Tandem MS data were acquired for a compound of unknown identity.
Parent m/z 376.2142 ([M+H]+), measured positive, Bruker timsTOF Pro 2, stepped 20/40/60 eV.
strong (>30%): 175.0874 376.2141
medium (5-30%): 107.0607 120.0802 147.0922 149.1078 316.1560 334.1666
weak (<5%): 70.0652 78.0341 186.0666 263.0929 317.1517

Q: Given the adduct [M+H]+, what is the neutral mass? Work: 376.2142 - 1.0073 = 375.2069 Da.
Searched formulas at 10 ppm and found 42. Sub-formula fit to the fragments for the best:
C19H26FN5O2 -0.3 ppm, 82%
C14H27ClFN9 +1.9 ppm, 96%
C22H25N5O +2.7 ppm, 96%
Result: C22H25N5O (+2.7 ppm, RDBE 13). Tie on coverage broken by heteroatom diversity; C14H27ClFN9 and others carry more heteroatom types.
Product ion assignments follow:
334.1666 C19H20N5O+, loss of propene (C3H6)
316.1560 C19H18N5+, loss of C3H8O
175.0874 C10H11N2O+, loss of C12H15N3
149.1078 C9H13N2+, loss of C13H13N3O
147.0922 C9H11N2+, loss of C13H15N3O
107.0607 C6H7N2+, loss of C16H19N3O
70.0652 C4H8N+, loss of C18H18N4O; pyrrolinium (proline/pyrrolidine immonium)
Which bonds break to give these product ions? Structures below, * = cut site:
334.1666 *n1nc(-c2ccccc2)cc1NC(=O)c1ccc(N2CCCC2)nc1
175.0874 *C(=O)c1ccc(N2CCCC2)nc1
149.1078 *c1ccc(N2CCCC2)nc1
147.0922 *c1ccc(N2CCCC2)nc1
Our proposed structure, CC(C)n1nc(-c2ccccc2)cc1NC(=O)c1ccc(N2CCCC2)nc1, matches the formula C22H25N5O.
